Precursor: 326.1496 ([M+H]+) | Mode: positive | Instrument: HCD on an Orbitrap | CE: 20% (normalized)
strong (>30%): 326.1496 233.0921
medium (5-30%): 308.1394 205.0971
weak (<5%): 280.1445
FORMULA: C18H19N3O3
FRAGMENTS: 308.1394 C18H18N3O2+, 280.1445 C17H18N3O+, 233.0921 C12H13N2O3+, 205.0971 C11H13N2O2+
SMILES: O=C(O)c1cccc(N2CCCC(C(=O)Nc3ccccc3)C2)n1
NAME: 6-[3-(phenylcarbamoyl)piperidin-1-yl]pyridine-2-carboxylic acid
